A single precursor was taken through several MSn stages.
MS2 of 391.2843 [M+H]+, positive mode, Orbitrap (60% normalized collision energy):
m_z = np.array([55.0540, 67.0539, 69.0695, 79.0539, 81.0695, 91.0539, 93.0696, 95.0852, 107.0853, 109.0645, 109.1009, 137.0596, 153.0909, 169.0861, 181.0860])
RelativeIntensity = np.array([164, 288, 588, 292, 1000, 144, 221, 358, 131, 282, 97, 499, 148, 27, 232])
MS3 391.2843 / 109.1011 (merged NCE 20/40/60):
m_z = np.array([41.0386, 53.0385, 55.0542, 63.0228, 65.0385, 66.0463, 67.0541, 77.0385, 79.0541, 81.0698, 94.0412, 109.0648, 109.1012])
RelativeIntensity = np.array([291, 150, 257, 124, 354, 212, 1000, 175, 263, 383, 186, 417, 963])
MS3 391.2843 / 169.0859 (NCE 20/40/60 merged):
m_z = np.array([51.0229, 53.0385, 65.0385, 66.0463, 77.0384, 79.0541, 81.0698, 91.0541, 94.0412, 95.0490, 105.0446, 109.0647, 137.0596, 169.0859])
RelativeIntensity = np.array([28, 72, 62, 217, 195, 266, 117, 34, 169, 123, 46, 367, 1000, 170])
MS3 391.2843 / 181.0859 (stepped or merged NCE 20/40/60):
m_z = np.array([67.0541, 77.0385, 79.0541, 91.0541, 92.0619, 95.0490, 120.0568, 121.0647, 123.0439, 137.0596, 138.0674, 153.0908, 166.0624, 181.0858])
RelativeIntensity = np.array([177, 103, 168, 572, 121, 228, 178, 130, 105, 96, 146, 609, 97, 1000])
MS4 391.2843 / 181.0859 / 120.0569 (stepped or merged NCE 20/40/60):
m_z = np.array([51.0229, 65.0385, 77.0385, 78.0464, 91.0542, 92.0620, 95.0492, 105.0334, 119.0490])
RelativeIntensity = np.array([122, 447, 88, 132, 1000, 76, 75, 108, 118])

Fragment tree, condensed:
C24H39O4+, minus C16H26O4 gives C8H13+
C24H39O4+, minus C15H26O gives C9H13O3+
C24H39O4+, minus C14H26O gives C10H13O3+, minus C2H5O2 gives C8H8O+
FORMULA	C24H38O4
CLASS	Lipids and lipid-like molecules / Prenol lipids
NAME	antroquinonol
SMILES	COC1=C(OC)C(O)C(CC=C(C)CCC=C(C)CCC=C(C)C)C(C)C1=O
